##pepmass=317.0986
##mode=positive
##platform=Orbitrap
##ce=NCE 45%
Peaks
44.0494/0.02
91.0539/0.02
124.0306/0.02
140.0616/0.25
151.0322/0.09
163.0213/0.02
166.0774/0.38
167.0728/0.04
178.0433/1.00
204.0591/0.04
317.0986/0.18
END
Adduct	[M+H]+
Formula	C14H13FN6S
Smiles	c1(F)cnc(N2CCN(c3ncnc4sccc34)CC2)nc1
